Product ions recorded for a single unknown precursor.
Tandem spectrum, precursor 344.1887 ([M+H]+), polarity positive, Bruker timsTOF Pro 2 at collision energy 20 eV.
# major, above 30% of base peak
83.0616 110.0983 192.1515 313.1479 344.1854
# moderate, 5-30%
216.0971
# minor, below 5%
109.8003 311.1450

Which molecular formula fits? C18H22FN5O
Enter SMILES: CN1CCCC(CNc2nc3cc(F)ccc3o2)C1c1cncn1C
Identify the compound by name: 5-fluoro-N-{[(2R,3S)-1-methyl-2-(1-methyl-1H-imidazol-5-yl)piperidin-3-yl]methyl}-1,3-benzoxazol-2-amine
